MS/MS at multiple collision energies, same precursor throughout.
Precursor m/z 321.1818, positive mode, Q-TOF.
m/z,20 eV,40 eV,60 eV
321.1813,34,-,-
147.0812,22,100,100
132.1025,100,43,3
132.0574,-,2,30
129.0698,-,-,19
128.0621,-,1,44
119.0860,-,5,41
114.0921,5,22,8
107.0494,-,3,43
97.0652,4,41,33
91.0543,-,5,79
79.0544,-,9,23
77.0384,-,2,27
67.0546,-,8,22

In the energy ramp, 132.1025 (C6H14NO2+) starts as the base peak and 147.0812 (C10H11O+) ends as it.
{"adduct": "[M+H]+", "formula": "C17H24N2O4", "smiles": "O=C(NCCc1ccc2c(c1)CCO2)NCC1(CO)CCOC1", "name": "1-[2-(2,3-dihydro-1-benzofuran-5-yl)ethyl]-3-{[3-(hydroxymethyl)oxolan-3-yl]methyl}urea"}
